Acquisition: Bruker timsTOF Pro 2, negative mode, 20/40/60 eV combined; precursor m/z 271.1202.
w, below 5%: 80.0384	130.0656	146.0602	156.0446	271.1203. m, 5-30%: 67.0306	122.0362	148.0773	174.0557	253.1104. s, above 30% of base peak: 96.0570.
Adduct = [M-H]-
Candidate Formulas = C14H16N4O2 (+0.6 ppm), C10H21FO7 (+1.3 ppm), C13H21ClN2O2 (-6.2 ppm); 21 CHNOPSFCl formulas within 10 ppm
Formula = C14H16N4O2
Fragments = 253.1104 C14H13N4O-; 174.0557 C10H8NO2-; 148.0773 C9H10NO-; 122.0362 C5H4N3O-; 96.0570 C4H6N3-
Groups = alcohol, urea, benzene ring, pyrazole
Smiles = O=C(NCc1cc[nH]n1)NC1c2ccccc2CC1O
